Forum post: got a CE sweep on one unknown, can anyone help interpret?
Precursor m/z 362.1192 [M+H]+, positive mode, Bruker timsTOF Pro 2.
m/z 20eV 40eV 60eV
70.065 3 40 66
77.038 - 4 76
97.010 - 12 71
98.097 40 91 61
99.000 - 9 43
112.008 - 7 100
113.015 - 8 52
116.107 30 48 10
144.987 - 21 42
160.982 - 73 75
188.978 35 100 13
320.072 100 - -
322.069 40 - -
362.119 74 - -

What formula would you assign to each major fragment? 320.072 C13H19ClNO4S+; 188.978 C7H6ClO2S+; 160.982 C6H6ClOS+; 144.987 C6H6ClS+; 116.107 C6H14NO+; 113.015 C6H6Cl+; 98.097 C6H12N+; 77.038 C6H5+
What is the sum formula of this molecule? C16H24ClNO4S
Which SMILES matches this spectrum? CCCOc1cc(C)c(Cl)cc1S(=O)(=O)N1CC(C)OC(C)C1
